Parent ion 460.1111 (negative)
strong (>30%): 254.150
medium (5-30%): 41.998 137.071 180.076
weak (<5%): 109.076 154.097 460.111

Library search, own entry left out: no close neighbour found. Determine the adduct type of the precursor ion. [M-H]-. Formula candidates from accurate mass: C19H25ClFN3O5S (-0.8 ppm), C14H19F4N5O8 (+3.0 ppm), C15H18ClF6N7O (+3.9 ppm), C15H26ClF6N3S2 (+5.0 ppm); 161 CHNOPSFCl formulas within 5 ppm. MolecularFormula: C19H25ClFN3O5S. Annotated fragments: 254.150 C12H20N3O3-, 180.076 C8H10N3O2-, 41.998 CNO-. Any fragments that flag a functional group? 41.998 = cyanate. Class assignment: Halobenzenes. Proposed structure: CC(C)(C)OC(=O)NC(c1nnc(S(=O)(=O)Cc2c(F)cccc2Cl)o1)C(C)CC. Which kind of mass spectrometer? Orbitrap ID-X. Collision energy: NCE 15/20/60 merged.
